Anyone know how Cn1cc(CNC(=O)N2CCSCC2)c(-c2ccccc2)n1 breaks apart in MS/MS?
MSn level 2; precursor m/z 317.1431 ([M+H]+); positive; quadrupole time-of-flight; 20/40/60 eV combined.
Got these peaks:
317.1436 38 C16H21N4OS+
214.0983 50 C12H12N3O+
171.0926 90 C11H11N2+
159.0927 100 C10H11N2+
144.0810 9
130.0573 33 C5H10N2S+
127.0550 9
103.0547 9
